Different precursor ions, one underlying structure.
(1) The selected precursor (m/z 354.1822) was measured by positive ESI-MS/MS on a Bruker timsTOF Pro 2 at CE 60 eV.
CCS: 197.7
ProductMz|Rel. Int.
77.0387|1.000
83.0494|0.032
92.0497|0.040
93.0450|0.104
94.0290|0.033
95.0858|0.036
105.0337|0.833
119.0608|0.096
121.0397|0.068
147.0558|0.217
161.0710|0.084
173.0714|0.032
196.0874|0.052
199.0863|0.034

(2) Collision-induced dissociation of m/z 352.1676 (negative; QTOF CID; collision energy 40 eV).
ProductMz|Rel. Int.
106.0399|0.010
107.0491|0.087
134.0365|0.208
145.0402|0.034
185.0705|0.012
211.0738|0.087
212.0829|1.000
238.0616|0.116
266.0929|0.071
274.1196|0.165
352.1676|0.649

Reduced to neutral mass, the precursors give 353.1749 from 354.1822 as [M+H]+, 353.1749 from 352.1676 as [M-H]-.
Neutral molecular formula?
C20H23N3O3
Assign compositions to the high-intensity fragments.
from the [M-H]- precursor, 274.1196 C14H16N3O3-, 238.0616 C13H8N3O2-, 212.0829 C12H10N3O-, 134.0365 C6H4N3O-, 107.0491 C7H7O-
Putative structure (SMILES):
CC(C(=O)Nc1ccc(NC(=O)c2ccccc2)nc1)C1CCOCC1
